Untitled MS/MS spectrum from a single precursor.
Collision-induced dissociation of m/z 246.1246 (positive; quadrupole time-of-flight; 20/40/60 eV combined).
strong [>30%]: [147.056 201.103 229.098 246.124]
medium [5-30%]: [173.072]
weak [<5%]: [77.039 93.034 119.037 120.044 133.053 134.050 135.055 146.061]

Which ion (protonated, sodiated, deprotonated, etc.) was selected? [M+H]+
Calculate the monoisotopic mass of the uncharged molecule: 245.1164
Determine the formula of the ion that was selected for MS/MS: C13H16N3O2+
Which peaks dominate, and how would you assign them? 229.098 C13H13N2O2+, 201.103 C12H13N2O+, 173.072 C10H9N2O+, 147.056 C8H7N2O+, 134.050 C7H6N2O+, 120.044 C7H6NO+, 77.039 C6H5+
Formula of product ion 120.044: C7H6NO+
What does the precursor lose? H3N (ammonia) to 229.098, CH3NO (formamide (or NH3 + CO)) to 201.103
Is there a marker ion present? 77.039 = phenyl
What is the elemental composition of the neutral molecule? C13H15N3O2
Calc. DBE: 8
Detected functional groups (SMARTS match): amide; aniline nitrogen; benzene ring; piperidine
Give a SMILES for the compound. NC(=O)C1CCN(c2nc3ccccc3o2)CC1
